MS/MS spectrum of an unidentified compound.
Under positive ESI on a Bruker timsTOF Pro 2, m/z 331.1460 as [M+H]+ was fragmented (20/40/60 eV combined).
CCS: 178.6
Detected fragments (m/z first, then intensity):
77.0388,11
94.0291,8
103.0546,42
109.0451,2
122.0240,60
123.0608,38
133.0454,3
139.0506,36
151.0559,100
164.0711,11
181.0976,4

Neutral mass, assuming [M+H]+: 331.1460 - 1.0073 = 330.1387 Da.
Of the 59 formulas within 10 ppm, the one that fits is C18H19FN2O3 (+2.3 ppm, RDBE 10).
Main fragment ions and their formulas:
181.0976 C9H13N2O2+, loss of C9H7FO
164.0711 C9H10NO2+, loss of C9H10FNO
151.0559 C9H8FO+, loss of C9H12N2O2
139.0506 C6H7N2O2+, loss of C12H13FO
123.0608 C8H8F+, loss of C10H12N2O3
122.0240 C6H4NO2+, loss of C12H16FNO
103.0546 C8H7+, loss of C10H13FN2O3
94.0291 C5H4NO+, loss of C13H16FNO2
77.0388 C6H5+, loss of C12H15FN2O3; phenyl
Q: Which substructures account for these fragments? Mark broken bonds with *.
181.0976 *NC(=O)c1cccnc1OC(C)C
164.0711 *C(=O)c1cccnc1OC(C)C
151.0559 *C1CCOc2ccc(F)cc21
139.0506 *NC(=O)c1cccnc1O*
Our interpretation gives N-(6-fluoro-3,4-dihydro-2H-1-benzopyran-4-yl)-2-(propan-2-yloxy)pyridine-3-carboxamide (C18H19FN2O3): CC(C)Oc1ncccc1C(=O)NC1CCOc2ccc(F)cc21
